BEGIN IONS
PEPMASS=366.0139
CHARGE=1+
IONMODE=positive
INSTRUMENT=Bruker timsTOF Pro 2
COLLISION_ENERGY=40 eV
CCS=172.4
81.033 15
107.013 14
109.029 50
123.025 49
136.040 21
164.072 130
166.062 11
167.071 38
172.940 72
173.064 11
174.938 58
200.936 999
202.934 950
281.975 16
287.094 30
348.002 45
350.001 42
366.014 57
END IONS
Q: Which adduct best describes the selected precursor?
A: [M+H]+
Q: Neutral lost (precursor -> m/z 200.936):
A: C9H11NO2
Q: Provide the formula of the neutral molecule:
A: C16H13BrFNO3
Q: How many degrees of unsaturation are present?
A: 10
Q: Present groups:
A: amide; benzene ring; aryl fluoride; aryl bromide
Q: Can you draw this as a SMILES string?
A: O=C(Nc1ccc2c(c1)OCCCO2)c1cc(F)ccc1Br
